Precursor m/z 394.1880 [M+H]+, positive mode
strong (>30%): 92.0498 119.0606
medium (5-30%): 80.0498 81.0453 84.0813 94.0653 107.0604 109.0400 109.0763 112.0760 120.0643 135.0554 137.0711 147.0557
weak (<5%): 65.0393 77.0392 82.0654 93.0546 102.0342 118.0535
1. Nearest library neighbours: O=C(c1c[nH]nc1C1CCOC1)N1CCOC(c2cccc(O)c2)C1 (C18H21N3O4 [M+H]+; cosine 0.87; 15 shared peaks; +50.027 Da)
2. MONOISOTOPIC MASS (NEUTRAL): 393.1801
3. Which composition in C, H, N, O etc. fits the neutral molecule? C21H23N5O3
4. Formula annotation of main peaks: 147.0557 C8H7N2O+, 137.0711 C7H9N2O+, 119.0606 C7H7N2+, 112.0760 C6H10NO+, 109.0400 C5H5N2O+, 92.0498 C6H6N+, 84.0813 C5H10N+, 81.0453 C4H5N2+
5. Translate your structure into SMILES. O=C(c1c[nH]nc1C1CCOC1)N1CCC(c2nc(-c3ccccc3)no2)CC1
6. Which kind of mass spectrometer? Bruker timsTOF Pro 2
7. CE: 60 eV
8. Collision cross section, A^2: 192.4
